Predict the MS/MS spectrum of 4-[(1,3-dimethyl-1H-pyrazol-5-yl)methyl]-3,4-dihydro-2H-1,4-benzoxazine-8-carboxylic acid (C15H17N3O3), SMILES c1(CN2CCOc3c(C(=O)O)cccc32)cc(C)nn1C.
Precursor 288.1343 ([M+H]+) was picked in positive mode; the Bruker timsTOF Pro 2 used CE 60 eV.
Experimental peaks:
Major (above 30% of base peak): 109.076 | Moderate (5-30%): 148.040	82.066 | Minor (below 5%): 164.035	120.045	97.076	93.034	92.050
Ion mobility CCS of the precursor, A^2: 170.0
